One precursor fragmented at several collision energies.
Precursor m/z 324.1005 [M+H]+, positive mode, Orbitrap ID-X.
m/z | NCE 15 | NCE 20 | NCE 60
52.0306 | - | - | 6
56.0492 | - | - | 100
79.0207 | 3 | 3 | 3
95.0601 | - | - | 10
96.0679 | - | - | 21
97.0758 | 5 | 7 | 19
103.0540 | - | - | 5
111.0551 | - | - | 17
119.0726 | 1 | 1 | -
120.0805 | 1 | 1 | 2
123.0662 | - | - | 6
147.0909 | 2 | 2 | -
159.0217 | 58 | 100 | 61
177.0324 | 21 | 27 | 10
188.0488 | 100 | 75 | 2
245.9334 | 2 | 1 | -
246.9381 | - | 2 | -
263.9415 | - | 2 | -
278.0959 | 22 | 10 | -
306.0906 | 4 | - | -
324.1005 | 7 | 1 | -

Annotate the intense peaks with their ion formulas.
278.0959 C13H16N3O2S+, 188.0488 C6H10N3O2S+, 159.0217 C5H7N2O2S+, 97.0758 C5H9N2+, 96.0679 C5H8N2+
Assigned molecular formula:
C14H17N3O4S
Connectivity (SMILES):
Cc1c(S(=O)(=O)NCC(C(=O)O)c2ccccc2)cnn1C
